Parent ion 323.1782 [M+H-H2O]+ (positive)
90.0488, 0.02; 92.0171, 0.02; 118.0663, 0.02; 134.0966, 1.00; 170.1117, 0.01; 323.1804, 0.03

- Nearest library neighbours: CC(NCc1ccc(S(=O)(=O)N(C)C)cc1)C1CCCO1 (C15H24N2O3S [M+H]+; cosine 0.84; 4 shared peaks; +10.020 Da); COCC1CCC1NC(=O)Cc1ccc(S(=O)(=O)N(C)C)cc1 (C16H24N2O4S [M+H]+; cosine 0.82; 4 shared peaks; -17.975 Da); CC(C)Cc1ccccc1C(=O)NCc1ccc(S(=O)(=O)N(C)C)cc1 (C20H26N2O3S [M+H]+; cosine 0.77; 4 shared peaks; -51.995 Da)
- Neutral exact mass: 340.1821
- Possible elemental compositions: C15H30FO5P (0.0 ppm), C17H28N2O3S (-1.7 ppm), C15H27F3N2OS (+5.5 ppm), C11H26FN6O3P (+7.9 ppm); 40 CHNOPSFCl formulas within 10 ppm
- From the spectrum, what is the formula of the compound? C17H28N2O3S
- Precursor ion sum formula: C17H27N2O2S+
- Peak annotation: 134.0966 C9H12N+
- Key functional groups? alcohol, secondary amine, sulfonamide, benzene ring
- Give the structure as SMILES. CC(NCc1ccc(S(=O)(=O)N(C)C)cc1)C1(O)CCCCC1
- MS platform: Bruker timsTOF Pro 2
- Energy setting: 40 eV
- CCS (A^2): 186.2
